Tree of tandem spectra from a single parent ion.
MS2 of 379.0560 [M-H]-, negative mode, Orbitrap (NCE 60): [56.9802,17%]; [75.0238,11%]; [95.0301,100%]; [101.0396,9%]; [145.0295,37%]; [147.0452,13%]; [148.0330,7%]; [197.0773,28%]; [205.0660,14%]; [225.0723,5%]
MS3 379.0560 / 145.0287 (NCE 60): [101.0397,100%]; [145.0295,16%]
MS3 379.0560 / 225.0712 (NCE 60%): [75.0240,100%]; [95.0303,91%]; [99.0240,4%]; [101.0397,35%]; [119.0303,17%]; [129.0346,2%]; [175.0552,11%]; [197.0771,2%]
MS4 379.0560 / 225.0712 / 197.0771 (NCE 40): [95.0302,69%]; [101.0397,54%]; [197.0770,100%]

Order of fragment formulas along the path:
C20H12FN2O3S-, minus C11H7FN2OS gives C9H5O2-
1. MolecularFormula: C20H13FN2O3S
2. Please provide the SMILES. O=C1C(=O)N(c2nccs2)C(c2ccccc2F)C1=C(O)c1ccccc1
